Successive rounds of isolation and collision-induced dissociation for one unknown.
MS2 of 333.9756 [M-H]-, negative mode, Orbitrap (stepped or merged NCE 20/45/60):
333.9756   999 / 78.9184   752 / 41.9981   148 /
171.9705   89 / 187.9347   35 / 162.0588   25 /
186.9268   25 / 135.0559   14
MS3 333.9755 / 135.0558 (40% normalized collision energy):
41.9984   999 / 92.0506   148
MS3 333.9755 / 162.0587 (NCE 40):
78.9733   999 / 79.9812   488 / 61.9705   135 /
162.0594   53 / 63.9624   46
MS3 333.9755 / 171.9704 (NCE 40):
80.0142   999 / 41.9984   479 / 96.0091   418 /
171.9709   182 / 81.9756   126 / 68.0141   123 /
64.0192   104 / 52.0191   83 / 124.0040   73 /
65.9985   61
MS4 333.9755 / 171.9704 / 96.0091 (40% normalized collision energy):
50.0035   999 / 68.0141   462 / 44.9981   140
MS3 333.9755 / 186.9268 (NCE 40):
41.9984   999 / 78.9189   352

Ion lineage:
C11H13BrNO4S-, minus C5HBrO2 gives C6H12NO2S-
C11H13BrNO4S-, minus C6H11Br gives C5H2NO4S-
C11H13BrNO4S-, minus C6H11O2S gives C5H2BrNO2-
{"formula": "C11H14BrNO4S", "smiles": "O=C(NS(=O)(=O)C1CCCCC1)c1coc(Br)c1"}
